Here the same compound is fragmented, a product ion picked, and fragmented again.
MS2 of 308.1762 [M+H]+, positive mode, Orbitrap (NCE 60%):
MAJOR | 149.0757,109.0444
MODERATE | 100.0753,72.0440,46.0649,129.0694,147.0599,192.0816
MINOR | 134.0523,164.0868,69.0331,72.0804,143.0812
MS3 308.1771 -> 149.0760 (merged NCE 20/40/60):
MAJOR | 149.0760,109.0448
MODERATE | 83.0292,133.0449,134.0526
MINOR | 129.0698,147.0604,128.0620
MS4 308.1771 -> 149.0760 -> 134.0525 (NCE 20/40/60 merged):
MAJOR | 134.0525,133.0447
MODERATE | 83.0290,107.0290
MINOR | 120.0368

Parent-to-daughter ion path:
C16H23FN3O2+ -(C6H13N3O2)-> C10H10F+ -(CH3)-> C9H7F+
Question: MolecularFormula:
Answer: C16H22FN3O2
Question: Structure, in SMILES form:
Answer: C1CCN(C(=O)NCCC(=O)N(C)C)C1c1cccc(F)c1
